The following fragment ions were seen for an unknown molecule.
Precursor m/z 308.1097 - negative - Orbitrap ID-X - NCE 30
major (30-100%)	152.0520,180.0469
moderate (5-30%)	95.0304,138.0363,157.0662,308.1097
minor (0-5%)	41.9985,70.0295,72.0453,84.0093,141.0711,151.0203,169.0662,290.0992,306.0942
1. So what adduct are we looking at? [M-H]-
2. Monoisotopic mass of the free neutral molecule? 309.1165
3. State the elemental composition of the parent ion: C19H15FNO2-
4. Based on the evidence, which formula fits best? C19H16FNO2
5. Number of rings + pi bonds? 12
6. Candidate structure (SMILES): c1ccc(C(=O)NCC(O)c2cccc3ccccc23)cc1F
